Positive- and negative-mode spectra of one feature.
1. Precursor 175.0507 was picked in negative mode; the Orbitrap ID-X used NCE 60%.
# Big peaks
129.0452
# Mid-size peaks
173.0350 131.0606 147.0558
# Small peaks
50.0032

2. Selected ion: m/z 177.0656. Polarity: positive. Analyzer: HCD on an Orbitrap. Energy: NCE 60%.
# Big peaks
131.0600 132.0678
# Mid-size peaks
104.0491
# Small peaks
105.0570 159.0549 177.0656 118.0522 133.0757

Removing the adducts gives 176.0580 from 175.0507 as [M-H]-; 176.0583 from 177.0656 as [M+H]+.
1. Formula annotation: C9H8N2O2
2. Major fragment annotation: from the [M+H]+ precursor, 132.0678 C8H8N2+, 131.0600 C8H7N2+
3. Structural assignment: O=C(O)Cc1c[nH]c2cnccc12
